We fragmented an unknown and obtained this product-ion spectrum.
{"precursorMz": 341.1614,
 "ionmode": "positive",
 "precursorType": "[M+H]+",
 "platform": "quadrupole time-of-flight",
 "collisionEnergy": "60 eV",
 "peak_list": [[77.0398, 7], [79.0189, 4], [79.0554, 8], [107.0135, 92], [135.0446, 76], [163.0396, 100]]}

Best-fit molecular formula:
C18H20N4O3
Functional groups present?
amide, aniline nitrogen, benzene ring, piperidine
Structure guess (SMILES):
O=C(c1ccc2c(c1)OCCO2)N1CCC(Nc2cccnn2)CC1
What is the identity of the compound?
N-[1-(2,3-dihydro-1,4-benzodioxine-6-carbonyl)piperidin-4-yl]pyridazin-3-amine
